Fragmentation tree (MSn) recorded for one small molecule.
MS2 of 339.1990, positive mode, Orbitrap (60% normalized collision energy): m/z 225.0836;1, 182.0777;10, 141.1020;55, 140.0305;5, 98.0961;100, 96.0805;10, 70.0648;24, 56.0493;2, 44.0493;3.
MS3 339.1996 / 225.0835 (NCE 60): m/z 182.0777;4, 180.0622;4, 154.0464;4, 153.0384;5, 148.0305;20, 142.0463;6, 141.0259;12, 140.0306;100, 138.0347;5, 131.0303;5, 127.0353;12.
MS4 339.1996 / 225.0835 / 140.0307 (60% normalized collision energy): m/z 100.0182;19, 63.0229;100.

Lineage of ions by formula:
C17H25F2N4O+, minus C6H14N2 gives C11H11F2N2O+, minus C4H7NO gives C7H4F2N+
Which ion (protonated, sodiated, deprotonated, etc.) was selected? [M+H]+. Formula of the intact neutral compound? C17H24F2N4O. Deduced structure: CN1CCCC1CNC(=O)NC1CCN(c2ccc(F)cc2F)C1.
